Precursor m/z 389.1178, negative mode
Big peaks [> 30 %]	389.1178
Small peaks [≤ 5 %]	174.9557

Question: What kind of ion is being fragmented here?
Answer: [M-H]-
Question: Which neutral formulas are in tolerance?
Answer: C19H22N2O5S (+0.3 ppm), C16H26ClF3O3S (+1.9 ppm), C13H28Cl2N4O3S (-2.2 ppm), C16H23FN2O6S (-2.6 ppm); 78 CHNOPSFCl formulas within 5 ppm
Question: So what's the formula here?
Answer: C19H22N2O5S
Question: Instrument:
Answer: Orbitrap ID-X
Question: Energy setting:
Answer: NCE 20
